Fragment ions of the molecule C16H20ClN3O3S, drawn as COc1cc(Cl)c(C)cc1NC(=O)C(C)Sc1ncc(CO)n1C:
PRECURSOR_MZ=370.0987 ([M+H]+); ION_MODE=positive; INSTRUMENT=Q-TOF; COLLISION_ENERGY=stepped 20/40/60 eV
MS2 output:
**tall, >30%** 171.059 / 199.054 / 370.099
**medium, 5-30%** 115.033 / 145.044 / 168.022 / 191.095
